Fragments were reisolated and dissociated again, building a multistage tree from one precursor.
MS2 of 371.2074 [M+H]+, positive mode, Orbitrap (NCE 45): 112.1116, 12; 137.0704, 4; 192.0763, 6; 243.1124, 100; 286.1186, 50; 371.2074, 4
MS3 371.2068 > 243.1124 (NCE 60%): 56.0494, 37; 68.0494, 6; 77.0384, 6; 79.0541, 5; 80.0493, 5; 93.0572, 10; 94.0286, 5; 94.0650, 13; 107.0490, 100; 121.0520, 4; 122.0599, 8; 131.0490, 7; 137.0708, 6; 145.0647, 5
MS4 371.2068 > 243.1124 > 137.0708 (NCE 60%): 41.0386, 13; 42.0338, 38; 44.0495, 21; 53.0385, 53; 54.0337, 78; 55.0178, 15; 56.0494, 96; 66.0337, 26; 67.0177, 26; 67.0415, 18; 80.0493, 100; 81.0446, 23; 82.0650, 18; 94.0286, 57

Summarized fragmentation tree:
C20H27N4O3+ -(C6H12N2O)-> C14H15N2O2+ -(C7H6O)-> C7H9N2O+
formula	C20H26N4O3
smiles	C1CCCN(CCN2CC3=C(C2=O)C(c2ccc(O)cc2)NC(=O)N3C)C1
